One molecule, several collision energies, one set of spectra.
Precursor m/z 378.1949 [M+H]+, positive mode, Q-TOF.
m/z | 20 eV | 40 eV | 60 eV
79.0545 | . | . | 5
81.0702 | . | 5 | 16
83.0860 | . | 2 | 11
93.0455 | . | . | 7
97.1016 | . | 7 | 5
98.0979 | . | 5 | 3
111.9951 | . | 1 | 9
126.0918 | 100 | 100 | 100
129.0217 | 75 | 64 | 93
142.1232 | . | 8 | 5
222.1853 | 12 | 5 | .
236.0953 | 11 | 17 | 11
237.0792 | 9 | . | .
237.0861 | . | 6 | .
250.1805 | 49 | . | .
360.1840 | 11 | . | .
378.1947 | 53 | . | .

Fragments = 360.1840 C20H27ClN3O+, 250.1805 C15H24NO2+, 236.0953 C12H15ClN3+, 222.1853 C14H24NO+, 129.0217 C5H6ClN2+, 126.0918 C7H12NO+, 83.0860 C6H11+, 81.0702 C6H9+
Formula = C20H28ClN3O2
Smiles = O=C(CC1CCCCC1)NC1CCC(C(=O)Nc2ncccc2Cl)CC1
